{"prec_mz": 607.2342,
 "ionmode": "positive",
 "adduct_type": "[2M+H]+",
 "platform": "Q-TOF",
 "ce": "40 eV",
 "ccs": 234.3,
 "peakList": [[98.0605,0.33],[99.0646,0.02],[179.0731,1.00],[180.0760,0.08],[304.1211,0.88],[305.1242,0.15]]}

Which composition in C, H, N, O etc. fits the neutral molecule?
C14H14FN5O2
What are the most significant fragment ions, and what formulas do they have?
179.0731 C8H8FN4+; 98.0605 C5H8NO+
functional_groups:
amide; lactam; benzene ring; aryl fluoride
Compound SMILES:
O=C1CCCC(C(=O)Nc2ccc(-c3nc[nH]n3)cc2F)N1
